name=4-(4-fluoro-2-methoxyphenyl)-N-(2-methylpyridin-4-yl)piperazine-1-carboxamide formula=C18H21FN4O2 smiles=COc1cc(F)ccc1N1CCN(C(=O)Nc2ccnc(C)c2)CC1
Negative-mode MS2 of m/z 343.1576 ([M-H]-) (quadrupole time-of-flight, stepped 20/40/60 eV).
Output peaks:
peak_list = [(343.157, 999, "C18H20FN4O2-"), (209.110, 668, "C11H14FN2O-"), (209.101, 498), (194.086, 424, "C10H11FN2O-")]
